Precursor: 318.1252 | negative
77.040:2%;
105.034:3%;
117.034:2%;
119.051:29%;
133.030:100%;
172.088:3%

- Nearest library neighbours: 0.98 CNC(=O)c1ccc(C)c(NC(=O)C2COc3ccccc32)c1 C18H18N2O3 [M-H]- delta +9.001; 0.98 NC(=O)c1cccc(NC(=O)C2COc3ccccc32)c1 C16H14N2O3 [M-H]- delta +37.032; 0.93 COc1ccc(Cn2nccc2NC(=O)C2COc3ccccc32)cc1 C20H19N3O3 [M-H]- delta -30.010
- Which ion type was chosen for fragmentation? [M-H]-
- Molecular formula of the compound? C19H17N3O2
- Fragment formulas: 133.030 C8H5O2-, 119.051 C8H7O-
- Sum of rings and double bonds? 13
- Canonical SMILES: Cc1cnn(-c2ccccc2)c1NC(=O)C1COc2ccccc21
- MS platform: Bruker timsTOF Pro 2
- Energy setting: 40 eV
- Collision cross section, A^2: 175.2
